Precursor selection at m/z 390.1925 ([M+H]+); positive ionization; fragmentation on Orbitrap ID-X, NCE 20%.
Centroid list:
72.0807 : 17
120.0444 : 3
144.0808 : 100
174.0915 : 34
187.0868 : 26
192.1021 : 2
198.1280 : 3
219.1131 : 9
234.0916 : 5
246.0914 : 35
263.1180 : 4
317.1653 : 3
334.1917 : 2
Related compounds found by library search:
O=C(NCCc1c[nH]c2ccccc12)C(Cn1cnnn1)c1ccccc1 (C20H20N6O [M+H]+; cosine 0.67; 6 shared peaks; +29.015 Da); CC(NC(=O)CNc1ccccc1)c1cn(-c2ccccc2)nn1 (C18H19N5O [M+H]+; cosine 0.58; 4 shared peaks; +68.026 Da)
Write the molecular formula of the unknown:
C22H23N5O2
Which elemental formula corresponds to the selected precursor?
C22H24N5O2+
Assign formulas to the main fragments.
187.0868 C11H11N2O+, 144.0808 C10H10N+, 72.0807 C4H10N+
Compound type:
Organoheterocyclic compounds / Benzo-1,2,3-triazines
Identity:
EiM07-17983
Propose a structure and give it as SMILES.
CC(C)C(C(=O)NCCc1c[nH]c2ccccc12)n1nnc2ccccc2c1=O
